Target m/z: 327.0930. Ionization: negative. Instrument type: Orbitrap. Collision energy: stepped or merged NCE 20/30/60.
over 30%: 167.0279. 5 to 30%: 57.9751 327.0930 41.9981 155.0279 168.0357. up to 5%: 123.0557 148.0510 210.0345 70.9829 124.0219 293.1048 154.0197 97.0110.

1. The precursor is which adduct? [M-H]-
2. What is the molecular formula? C16H16N4O2S
3. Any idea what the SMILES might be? Cc1ccc(-c2noc(CSc3nc(=O)c(C)c(C)[nH]3)n2)cc1
